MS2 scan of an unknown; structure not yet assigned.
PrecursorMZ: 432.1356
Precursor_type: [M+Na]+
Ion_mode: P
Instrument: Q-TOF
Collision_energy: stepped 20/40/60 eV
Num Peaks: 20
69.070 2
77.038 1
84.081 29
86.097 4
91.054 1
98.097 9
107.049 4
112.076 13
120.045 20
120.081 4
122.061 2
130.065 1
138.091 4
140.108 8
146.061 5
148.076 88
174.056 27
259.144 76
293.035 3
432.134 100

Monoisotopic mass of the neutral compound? 409.1460. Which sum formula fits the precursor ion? C22H23N3NaO3S+. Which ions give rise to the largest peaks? 259.144 C15H19N2O2+, 148.076 C9H10NO+, 146.061 C9H8NO+, 140.108 C8H14NO+, 120.045 C7H6NO+, 112.076 C6H10NO+, 98.097 C6H12N+, 84.081 C5H10N+. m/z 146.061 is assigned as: C9H8NO+. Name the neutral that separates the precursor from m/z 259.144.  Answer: C7H4NNaOS. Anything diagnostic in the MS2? 84.081 = tetrahydropyridinium (piperidine type). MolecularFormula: C22H23N3O3S. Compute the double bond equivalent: 13. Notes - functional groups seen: amide; aniline nitrogen; benzene ring; piperidine; thiophene. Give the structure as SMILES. O=C(C1CN(Cc2cc(-c3cccs3)on2)c2ccccc2O1)N1CCCCC1.
